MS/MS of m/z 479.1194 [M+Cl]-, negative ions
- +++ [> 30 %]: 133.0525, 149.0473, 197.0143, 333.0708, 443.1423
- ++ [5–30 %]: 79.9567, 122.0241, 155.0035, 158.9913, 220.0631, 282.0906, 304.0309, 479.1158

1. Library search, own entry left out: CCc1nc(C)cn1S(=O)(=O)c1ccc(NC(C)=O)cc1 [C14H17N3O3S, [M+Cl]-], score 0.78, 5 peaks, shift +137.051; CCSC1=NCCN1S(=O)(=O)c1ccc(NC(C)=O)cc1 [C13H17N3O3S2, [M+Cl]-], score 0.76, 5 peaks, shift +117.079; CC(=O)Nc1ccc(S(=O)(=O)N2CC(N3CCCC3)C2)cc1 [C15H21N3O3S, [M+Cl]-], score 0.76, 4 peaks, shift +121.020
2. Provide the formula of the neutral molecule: C18H28N4O5S2
3. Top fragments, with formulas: 443.1423 C18H27N4O5S2-; 79.9567 O3S-
4. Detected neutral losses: ClH (hydrogen chloride) to 443.1423
5. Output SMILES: CC(=O)Nc1ccc(S(=O)(=O)N2CCN(S(=O)(=O)N3CCCCCC3)CC2)cc1
6. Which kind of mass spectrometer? Orbitrap ID-X
7. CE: merged NCE 20/30/60
